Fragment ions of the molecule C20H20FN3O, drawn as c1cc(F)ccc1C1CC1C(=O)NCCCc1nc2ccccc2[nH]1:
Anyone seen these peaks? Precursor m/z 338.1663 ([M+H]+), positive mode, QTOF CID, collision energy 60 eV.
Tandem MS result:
30-100%: 159.0923, 145.0454, 135.0612, 115.0553
5-30%: 133.0458, 131.0614, 125.0396, 109.0457
